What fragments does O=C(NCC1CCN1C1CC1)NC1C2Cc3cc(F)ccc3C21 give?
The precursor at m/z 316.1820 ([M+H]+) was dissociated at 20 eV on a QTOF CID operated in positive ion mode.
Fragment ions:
mz=70.0655 int=0.31 "C4H8N+"
mz=110.0969 int=0.13 "C7H12N+"
mz=113.0714 int=0.02 "C5H9N2O+"
mz=127.1233 int=0.05 "C7H15N2+"
mz=147.0609 int=0.06 "C10H8F+"
mz=153.1030 int=0.05 "C8H13N2O+"
mz=164.0876 int=1.00 "C10H11FN+"
mz=247.1247 int=0.27 "C14H16FN2O+"
mz=316.1826 int=0.79 "C18H23FN3O+"
